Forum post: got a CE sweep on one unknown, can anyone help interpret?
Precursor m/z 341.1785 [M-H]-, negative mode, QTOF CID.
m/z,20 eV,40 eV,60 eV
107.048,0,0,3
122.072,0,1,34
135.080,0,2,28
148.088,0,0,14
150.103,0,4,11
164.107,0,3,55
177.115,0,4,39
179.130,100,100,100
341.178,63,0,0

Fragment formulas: 179.130 C9H15N4-, 177.115 C9H13N4-, 150.103 C8H12N3-, 148.088 C8H10N3-, 135.080 C9H11O-, 122.072 C6H8N3-
Formula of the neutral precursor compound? C19H23FN4O
Proposed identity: 4-(5-ethyl-1H-1,2,4-triazol-3-yl)-1-(5-fluoro-2,3-dihydro-1H-indene-1-carbonyl)piperidine
Annotated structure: CCc1nc(C2CCN(C(=O)C3CCc4cc(F)ccc43)CC2)n[nH]1
